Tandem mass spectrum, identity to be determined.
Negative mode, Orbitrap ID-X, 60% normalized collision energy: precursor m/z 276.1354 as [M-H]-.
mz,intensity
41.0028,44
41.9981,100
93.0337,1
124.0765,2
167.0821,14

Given [M-H]-, one obtains M = 276.1354 + 1.0073 = 277.1427 Da.
Neutral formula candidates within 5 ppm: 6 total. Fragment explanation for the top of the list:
C14H19N3O3 +0.1 ppm, 100%
C9H20ClN7O +3.2 ppm, 100%
C8H20N7O2P +3.8 ppm, 100%
Tie-break: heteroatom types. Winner C14H19N3O3 (+0.1 ppm, RDBE 7); runner-up C9H20ClN7O needs more element kinds.
Fragment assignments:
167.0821 C8H11N2O2-, loss of C6H7NO
41.9981 CNO-, loss of C13H18N2O2; cyanate
41.0028 C2HO-, loss of C12H17N3O2
Final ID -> NC(=O)C1(NC(=O)c2cc(C3CC3)no2)CCCCC1 | C14H19N3O3
